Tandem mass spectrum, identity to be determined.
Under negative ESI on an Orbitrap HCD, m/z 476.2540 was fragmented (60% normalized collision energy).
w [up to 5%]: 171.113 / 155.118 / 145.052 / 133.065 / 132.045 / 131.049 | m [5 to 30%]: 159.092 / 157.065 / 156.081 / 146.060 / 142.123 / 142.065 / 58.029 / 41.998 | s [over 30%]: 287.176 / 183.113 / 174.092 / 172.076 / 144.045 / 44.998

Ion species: [M+HCOO]-. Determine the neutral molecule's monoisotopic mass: 431.2573. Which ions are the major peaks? 287.176 C17H23N2O2-; 183.113 C9H15N2O2-; 174.092 C11H12NO-. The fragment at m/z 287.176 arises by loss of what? C11H11NO2. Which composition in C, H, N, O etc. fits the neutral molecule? C27H33N3O2. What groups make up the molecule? amide; lactam; benzene ring; indole. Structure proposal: CC(C)CCNC(=O)C1(C)CCc2ccccc2C(=O)N1CCc1c[nH]c2ccccc12.
